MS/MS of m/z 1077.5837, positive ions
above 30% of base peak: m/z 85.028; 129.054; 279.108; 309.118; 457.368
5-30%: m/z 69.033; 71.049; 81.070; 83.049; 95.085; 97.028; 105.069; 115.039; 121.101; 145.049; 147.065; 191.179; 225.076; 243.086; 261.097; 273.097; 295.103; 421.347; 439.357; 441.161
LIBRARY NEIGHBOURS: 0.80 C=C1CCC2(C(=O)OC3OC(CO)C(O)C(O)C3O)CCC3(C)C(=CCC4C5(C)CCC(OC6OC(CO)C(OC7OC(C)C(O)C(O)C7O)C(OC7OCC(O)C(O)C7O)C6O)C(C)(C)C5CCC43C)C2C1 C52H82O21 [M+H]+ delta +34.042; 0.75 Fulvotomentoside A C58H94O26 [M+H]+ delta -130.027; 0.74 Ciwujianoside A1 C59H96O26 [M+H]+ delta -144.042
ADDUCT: [M+H]+
FORMULA: C53H88O22
NP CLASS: Terpenoids; Triterpenoids
NAME: ardisicrenoside A
SMILES: CC1OC(OC2C(OC3COC(OC4CCC5(C)C(CCC6(C)C5CCC57OCC8(CCC(C)(CO)CC85)C(O)CC67C)C4(C)C)C(OC4OC(CO)C(O)C(O)C4O)C3O)OC(CO)C(O)C2O)C(O)C(O)C1O
MAIN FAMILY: Primulaceae
INSTRUMENT: Orbitrap ID-X
COLLISION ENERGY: stepped or merged NCE 15/20/60
